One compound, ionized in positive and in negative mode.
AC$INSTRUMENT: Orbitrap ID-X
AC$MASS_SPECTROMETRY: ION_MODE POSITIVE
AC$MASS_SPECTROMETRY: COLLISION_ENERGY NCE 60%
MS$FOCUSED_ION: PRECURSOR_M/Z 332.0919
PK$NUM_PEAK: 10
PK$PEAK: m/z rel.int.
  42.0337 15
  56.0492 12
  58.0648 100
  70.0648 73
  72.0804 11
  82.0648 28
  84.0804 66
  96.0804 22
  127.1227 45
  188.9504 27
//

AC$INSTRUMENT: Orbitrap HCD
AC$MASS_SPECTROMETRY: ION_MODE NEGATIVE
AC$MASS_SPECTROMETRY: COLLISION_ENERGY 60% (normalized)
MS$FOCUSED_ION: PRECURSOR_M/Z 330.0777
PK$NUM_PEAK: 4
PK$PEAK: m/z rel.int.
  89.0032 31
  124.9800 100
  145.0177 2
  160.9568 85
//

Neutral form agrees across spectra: 331.0846 from 332.0919 as [M+H]+, 331.0850 from 330.0777 as [M-H]-.
- Chemical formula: C14H19Cl2N3O2
- Can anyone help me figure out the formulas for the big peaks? from the [M+H]+ precursor, 127.1227 C7H15N2+; 84.0804 C5H10N+; 82.0648 C5H8N+; 70.0648 C4H8N+; 58.0648 C3H8N+
- Please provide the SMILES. CN1CCN(C)C(CNC(=O)c2c(O)cc(Cl)cc2Cl)C1
